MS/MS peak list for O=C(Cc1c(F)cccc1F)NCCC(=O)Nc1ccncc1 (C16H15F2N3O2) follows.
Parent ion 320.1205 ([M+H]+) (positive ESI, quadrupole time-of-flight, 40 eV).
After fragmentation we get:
mz,intensity,formula
72.0455,2,C3H6NO+
78.0347,3,
95.0613,100,
96.0452,13,
127.0362,4,C7H5F2+
149.0716,12,
172.0577,3,C8H8F2NO+
CCS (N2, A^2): 175.7
